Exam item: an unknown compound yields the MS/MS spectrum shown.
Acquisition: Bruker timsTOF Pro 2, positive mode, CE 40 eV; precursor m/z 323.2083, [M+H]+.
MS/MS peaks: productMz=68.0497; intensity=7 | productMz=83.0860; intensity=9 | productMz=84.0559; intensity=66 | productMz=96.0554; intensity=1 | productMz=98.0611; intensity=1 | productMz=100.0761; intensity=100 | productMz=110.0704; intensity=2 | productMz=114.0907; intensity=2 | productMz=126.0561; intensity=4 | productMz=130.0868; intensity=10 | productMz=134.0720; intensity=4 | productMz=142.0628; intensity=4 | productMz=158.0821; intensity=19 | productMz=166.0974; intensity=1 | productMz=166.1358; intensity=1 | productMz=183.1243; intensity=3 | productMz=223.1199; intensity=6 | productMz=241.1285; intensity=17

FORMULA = C16H26N4O3
SMILES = c1(C2CC(OC)CN2C(=O)COC2CCCCC2)nncn1C
